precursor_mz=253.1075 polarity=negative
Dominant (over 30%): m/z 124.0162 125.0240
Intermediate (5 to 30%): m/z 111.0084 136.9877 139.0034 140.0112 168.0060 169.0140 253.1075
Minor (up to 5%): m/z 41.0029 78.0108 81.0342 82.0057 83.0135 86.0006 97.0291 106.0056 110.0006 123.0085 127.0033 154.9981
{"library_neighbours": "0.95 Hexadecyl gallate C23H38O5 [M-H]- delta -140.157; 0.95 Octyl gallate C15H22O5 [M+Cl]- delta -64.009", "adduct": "[M-H]-", "neutral_mass": "254.1154", "candidate_formulas": "C7H19N4O4P (+1.5 ppm), C13H18O5 (-2.5 ppm), C9H14F4N4 (-2.7 ppm); 7 CHNOPSFCl formulas within 5 ppm", "formula": "C13H18O5", "rdbe": "5", "class": "Benzene and substituted derivatives / Benzoic acids and derivatives", "name": "Hexyl gallate", "smiles": "CCCCCCOC(=O)c1cc(O)c(O)c(O)c1", "instrument": "Orbitrap ID-X", "collision_energy": "NCE 45"}
